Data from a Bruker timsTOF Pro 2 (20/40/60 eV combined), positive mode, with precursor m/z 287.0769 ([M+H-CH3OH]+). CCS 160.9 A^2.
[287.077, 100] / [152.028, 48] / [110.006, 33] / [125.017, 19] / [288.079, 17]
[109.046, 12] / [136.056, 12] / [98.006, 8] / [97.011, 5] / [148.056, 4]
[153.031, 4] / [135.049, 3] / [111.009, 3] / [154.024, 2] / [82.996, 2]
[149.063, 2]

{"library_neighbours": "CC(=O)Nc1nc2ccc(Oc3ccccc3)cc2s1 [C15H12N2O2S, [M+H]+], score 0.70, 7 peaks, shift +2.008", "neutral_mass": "318.0951", "candidate_formulas": "C15H15FN4OS (+2.4 ppm), C9H15ClF4N6 (-7.7 ppm), C10H22O9S (-8.2 ppm); 65 CHNOPSFCl formulas within 10 ppm", "formula": "C15H15FN4OS", "precursor_ion": "C14H12FN4S+", "smiles": "COCc1cc(F)ccc1NCc1nc(-c2cccs2)n[nH]1"}
